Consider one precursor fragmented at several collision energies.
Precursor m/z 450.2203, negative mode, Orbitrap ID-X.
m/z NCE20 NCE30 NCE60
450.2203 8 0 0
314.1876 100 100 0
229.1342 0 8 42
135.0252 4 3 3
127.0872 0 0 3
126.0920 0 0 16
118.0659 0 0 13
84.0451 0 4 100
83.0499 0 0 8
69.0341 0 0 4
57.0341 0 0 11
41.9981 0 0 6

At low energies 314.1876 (C18H24N3O2-) dominates the spectrum; 84.0451 (C4H6NO-) does so at high energies.
Adduct: [M-H]-
Fragments: 314.1876 C18H24N3O2-; 229.1342 C14H17N2O-; 126.0920 C7H12NO-; 118.0659 C8H8N-; 84.0451 C4H6NO-; 57.0341 C3H5O-
Formula: C26H30FN3O3
Smiles: O=C(NC(CN1CCCC1=O)c1ccccc1)C1CCCN(C(=O)Cc2ccc(F)cc2)C1
